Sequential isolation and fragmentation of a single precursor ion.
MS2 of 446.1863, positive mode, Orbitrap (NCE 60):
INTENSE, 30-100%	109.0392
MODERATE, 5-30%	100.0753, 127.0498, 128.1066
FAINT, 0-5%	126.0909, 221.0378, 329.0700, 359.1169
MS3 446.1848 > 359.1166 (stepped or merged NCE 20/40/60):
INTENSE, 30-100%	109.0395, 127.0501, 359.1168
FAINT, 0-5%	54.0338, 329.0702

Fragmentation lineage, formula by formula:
C21H28N5O4S+ -(C4H9NO)-> C17H19N4O3S+
1. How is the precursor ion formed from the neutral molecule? [M+H]+
2. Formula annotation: C21H27N5O4S
3. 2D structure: COc1ccc(OC)c2sc(N(CCCN3CCOCC3)C(=O)c3ccn(C)n3)nc12
